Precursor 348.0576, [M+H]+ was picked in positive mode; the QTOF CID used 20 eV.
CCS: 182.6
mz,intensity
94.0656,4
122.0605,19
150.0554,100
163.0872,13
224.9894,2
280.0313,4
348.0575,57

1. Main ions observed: 280.0313 C12H11ClN3OS+, 163.0872 C9H11N2O+, 150.0554 C8H8NO2+, 122.0605 C7H8NO+, 94.0656 C6H8N+
2. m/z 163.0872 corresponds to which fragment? C9H11N2O+
3. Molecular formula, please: C16H14ClN3O2S
4. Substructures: amide; benzene ring; thiazole; aryl chloride
5. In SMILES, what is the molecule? Cc1nc(C2CC2)oc1C(=O)N(C)c1nc2cc(Cl)ccc2s1
